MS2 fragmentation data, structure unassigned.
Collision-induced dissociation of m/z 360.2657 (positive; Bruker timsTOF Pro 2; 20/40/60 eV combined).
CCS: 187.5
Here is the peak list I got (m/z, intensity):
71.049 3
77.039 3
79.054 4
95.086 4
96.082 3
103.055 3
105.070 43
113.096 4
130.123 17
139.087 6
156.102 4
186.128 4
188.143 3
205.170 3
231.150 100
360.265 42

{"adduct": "[M+H]+", "precursor_ion": "C21H34N3O2+", "formula": "C21H33N3O2", "rdbe": "7", "smiles": "CCC1(CO)CCCN1C(=O)NCC1CCN(CCc2ccccc2)C1"}
